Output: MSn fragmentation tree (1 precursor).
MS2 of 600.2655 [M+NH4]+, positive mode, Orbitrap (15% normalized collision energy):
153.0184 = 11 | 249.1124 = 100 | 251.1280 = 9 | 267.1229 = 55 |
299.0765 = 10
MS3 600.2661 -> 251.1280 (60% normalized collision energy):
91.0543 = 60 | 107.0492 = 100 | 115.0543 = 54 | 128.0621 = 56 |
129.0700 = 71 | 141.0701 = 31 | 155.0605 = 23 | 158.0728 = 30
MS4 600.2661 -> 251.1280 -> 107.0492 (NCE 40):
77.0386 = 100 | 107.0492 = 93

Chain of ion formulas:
C28H42NO13+ -(C14H23NO9)-> C14H19O4+ -(C7H12O3)-> C7H7O+
Question: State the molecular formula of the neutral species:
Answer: C28H38O13
Question: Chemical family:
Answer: Lignan glycosides
Question: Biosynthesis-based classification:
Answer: Shikimates and Phenylpropanoids; Lignans
Question: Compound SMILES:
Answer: COc1cc(C2c3c(cc(OC)c(O)c3OC)CC(CO)C2COC2OC(CO)C(O)C(O)C2O)cc(OC)c1O
Question: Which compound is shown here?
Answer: (-)-Lyoniresinol 9'-O-glucoside
